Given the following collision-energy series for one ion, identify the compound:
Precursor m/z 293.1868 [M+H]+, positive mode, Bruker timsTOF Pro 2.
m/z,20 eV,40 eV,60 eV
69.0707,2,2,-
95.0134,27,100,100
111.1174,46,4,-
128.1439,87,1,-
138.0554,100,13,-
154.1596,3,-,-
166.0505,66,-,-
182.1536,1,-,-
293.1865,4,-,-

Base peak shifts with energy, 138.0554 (C7H8NO2+) first, then 95.0134 (C5H3O2+) at the top of the ramp.
1. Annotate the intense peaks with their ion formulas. 166.0505 C8H8NO3+; 138.0554 C7H8NO2+; 128.1439 C8H18N+; 111.1174 C8H15+; 95.0134 C5H3O2+
2. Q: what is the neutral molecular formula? C16H24N2O3
3. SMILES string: N(C(=O)C(C)NC(=O)c1ccoc1)C1CCCCCCC1
4. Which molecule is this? N-cyclooctyl-2-[(furan-3-yl)formamido]propanamide
